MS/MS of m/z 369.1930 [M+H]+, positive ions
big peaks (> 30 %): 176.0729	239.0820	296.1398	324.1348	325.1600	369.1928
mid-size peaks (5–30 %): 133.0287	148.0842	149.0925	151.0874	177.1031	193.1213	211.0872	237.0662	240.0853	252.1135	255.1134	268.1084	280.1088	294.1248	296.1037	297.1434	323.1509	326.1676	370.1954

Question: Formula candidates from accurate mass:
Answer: C20H24N4O3 (+2.4 ppm), C10H22F2N10O3 (+3.5 ppm), C10H22F6N8 (-3.9 ppm); 58 CHNOPSFCl formulas within 10 ppm
Question: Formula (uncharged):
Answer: C20H24N4O3
Question: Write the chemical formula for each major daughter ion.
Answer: 324.1348 C18H18N3O3+, 239.0820 C14H11N2O2+, 176.0729 C10H10NO2+
Question: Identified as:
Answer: N1,N1-dimethyl-N3-[2-methyl-6-(morpholin-4-yl)pyridin-3-yl]benzene-1,3-dicarboxamide
Question: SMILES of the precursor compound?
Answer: Cc1nc(N2CCOCC2)ccc1NC(=O)c1cccc(C(=O)N(C)C)c1
Question: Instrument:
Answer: Bruker timsTOF Pro 2
Question: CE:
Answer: 40 eV
Question: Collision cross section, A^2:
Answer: 196.5
